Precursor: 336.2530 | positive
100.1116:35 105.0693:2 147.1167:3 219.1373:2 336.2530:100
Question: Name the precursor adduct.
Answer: [M+H]+
Question: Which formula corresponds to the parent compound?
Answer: C20H33NO3
Question: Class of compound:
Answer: Phenylpropanes
Question: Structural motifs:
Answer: ester, tertiary amine, benzene ring
Question: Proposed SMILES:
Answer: CCN(CC)CCOCCOC(=O)C(CC)(CC)c1ccccc1
Question: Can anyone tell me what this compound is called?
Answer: Oxeladin
Question: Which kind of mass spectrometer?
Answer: Orbitrap ID-X
Question: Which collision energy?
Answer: NCE 20
